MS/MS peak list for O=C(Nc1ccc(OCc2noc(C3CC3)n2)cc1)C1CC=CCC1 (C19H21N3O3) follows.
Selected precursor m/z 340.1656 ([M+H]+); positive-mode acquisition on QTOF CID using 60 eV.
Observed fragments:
BEGIN PEAKS
77.039:31 (C6H5+)
79.055:67 (C6H7+)
80.052:22
81.070:100 (C6H9+)
92.050:28 (C6H6N+)
93.057:14 (C6H7N+)
94.065:26 (C6H8N+)
95.061:27 (C5H7N2+)
107.061:10 (C6H7N2+)
108.045:17 (C6H6NO+)
109.053:19 (C6H7NO+)
119.061:38
120.047:12
122.061:10 (C7H8NO+)
123.056:38 (C6H7N2O+)
134.072:14
135.056:21
147.056:42 (C8H7N2O+)
162.067:24 (C8H8N3O+)
164.082:18 (C8H10N3O+)
END PEAKS
CCS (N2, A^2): 192.2
